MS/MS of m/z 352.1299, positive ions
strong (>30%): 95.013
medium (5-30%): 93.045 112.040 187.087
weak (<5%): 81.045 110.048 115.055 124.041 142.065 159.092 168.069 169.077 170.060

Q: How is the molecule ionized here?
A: [M+H]+
Q: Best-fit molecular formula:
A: C19H17N3O4
Q: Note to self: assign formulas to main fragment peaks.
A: 187.087 C11H11N2O+; 169.077 C11H9N2+; 142.065 C10H8N+; 112.040 C5H6NO2+; 110.048 C5H6N2O+; 95.013 C5H3O2+; 93.045 C5H5N2+
Q: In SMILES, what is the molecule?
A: O=C(CCNC(=O)c1ccco1)Nc1cccnc1Oc1ccccc1
Q: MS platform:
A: Bruker timsTOF Pro 2
Q: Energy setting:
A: 60 eV
Q: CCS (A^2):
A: 183.3
